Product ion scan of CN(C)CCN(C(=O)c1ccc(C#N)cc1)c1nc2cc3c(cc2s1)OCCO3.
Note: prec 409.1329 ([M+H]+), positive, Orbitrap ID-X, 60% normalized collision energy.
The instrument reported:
ABUNDANT [above 30% of base peak]: 72.0803, 130.0282 | LESS ABUNDANT [5-30%]: 70.0647, 130.0394, 234.0458 | LOW ABUNDANCE [below 5%]: 44.0492, 120.0439, 178.0193, 207.0347, 233.0380, 235.0535
